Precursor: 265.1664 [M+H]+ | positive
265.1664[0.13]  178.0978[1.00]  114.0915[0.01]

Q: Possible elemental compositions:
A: C13H20N4O2 (+1.9 ppm), C10H21FN4O3 (-2.4 ppm), C13H28OS2 (+3.7 ppm); 4 CHNOPSFCl formulas within 5 ppm
Q: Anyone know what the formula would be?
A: C13H20N4O2
Q: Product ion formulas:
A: 178.0978 C9H12N3O+
Q: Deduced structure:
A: Cc1cnc(C(=O)N(C)CCN2CCOCC2)cn1
Q: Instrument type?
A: Orbitrap ID-X
Q: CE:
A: 20% (normalized)
